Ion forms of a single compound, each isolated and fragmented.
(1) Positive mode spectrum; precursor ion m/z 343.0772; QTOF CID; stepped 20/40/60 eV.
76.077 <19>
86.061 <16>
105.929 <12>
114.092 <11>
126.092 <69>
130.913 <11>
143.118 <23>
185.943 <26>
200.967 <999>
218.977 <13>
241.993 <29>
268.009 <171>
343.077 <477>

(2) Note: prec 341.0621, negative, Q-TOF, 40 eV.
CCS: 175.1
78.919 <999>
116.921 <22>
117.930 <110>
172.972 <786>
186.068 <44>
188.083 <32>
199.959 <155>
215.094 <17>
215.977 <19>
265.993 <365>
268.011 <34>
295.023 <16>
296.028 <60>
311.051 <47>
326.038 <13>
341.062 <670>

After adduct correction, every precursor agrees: 342.0699 from 343.0772 as [M+H]+; 342.0694 from 341.0621 as [M-H]-.
Identify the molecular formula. C13H19BrN4O2
Determine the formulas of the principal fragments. from the [M+H]+ precursor, 268.009 C10H11BrN3O+; 200.967 C6H6BrN2O+; 126.092 C7H12NO+
In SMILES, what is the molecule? CCc1n[nH]c(C(=O)N2CC3OCCN(C)C3C2)c1Br
